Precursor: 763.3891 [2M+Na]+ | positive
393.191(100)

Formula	C20H26N4O3
Precursor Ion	C40H52N8NaO6+
Fragments	393.191 C20H26N4NaO3+
Instrument	Bruker timsTOF Pro 2
Collision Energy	40 eV
Ccs	274.6
